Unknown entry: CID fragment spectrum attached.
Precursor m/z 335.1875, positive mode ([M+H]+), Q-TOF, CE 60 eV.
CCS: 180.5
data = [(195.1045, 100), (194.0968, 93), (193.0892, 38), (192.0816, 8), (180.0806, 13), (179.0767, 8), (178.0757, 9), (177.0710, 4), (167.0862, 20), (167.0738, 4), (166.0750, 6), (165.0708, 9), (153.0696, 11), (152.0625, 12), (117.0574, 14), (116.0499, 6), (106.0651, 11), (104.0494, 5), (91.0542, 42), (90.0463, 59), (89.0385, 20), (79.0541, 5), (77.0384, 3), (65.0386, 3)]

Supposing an [M+H]+ ion, M works out to 335.1875 - 1.0073 = 334.1802 Da.
formula_candidates=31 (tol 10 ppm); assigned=C20H22N4O; error=+2.6 ppm; rdbe=12
Fragment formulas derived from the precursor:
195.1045 C14H13N+, loss of C6H10N3O
194.0968 C14H12N+, loss of C6H11N3O
193.0892 C14H11N+, loss of C6H12N3O
91.0542 C7H7+, loss of C13H16N4O; benzyl/tropylium
90.0463 C7H6+, loss of C13H17N4O
For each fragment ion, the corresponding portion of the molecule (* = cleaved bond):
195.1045 *Cc1cccc(NC(*)c2ccccc2)c1
194.0968 *Cc1cccc(NC(*)c2ccccc2)c1
193.0892 *Cc1cccc(NC(*)c2ccccc2)c1
Pretty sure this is Cc1cc(C)n(Cc2cccc(NC(C(N)=O)c3ccccc3)c2)n1 - formula checks out as C20H22N4O.
Isomers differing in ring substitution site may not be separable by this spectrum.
